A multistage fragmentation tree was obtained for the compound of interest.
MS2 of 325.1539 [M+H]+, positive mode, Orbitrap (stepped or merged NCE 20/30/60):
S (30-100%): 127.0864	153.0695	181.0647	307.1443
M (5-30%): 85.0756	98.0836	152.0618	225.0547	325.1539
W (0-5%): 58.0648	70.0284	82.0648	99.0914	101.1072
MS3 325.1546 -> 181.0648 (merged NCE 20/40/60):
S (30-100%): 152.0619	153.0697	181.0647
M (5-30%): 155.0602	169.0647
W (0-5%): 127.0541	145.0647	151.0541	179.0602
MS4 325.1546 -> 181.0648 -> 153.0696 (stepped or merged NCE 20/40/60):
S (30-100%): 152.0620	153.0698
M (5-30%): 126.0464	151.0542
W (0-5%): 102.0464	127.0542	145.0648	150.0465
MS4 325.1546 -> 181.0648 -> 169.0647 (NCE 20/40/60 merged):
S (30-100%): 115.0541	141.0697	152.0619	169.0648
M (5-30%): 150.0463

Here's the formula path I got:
C19H21N2O3+ -(C6H12N2O2)-> C13H9O+ -(CO)-> C12H9+
C19H21N2O3+ -(C6H12N2O2)-> C13H9O+ -(C)-> C12H9O+
Q: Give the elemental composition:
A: C19H20N2O3
Q: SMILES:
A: CN1CCN(C(=O)c2ccccc2-c2ccccc2C(=O)O)CC1
